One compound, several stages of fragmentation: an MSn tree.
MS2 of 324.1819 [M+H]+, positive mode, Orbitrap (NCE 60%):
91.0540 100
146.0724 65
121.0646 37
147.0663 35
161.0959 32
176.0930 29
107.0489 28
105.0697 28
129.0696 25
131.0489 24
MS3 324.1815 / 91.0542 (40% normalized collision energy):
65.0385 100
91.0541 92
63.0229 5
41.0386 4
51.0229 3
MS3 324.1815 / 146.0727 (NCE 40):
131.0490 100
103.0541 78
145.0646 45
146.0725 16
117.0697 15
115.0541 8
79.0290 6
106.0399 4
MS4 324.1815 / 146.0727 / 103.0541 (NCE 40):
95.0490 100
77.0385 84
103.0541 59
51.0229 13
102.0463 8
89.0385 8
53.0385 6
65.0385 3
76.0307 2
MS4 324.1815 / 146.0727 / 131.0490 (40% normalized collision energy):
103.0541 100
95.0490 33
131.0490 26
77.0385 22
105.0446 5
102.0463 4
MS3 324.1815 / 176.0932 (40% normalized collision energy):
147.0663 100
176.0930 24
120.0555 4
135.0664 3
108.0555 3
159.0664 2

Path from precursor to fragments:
C18H22N5O+, minus C11H15N5O gives C7H7+
C18H22N5O+, minus C8H12N5 gives C10H10O+, minus C2H3O gives C8H7+
C18H22N5O+, minus C8H12N5 gives C10H10O+, minus CH3 gives C9H7O+
C18H22N5O+, minus C10H12O gives C8H10N5+
Q: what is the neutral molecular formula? C18H21N5O. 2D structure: COc1cccc(C2CCCN2c2nc(C)nc3c2cnn3C)c1.
